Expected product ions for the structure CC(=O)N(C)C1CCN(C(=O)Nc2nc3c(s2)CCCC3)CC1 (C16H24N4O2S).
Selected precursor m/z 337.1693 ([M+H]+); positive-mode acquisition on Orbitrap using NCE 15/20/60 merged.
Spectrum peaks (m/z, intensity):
strong (>30%): 157.1336 [C8H17N2O+] 181.0432 [C8H9N2OS+] 84.0808 [C5H10N+]
medium (5-30%): 56.0496 [C3H6N+]
weak (<5%): 55.0543 [C4H7+] 113.0711 [C5H9N2O+] 153.0119 [C6H5N2OS+] 79.0543 [C6H7+]
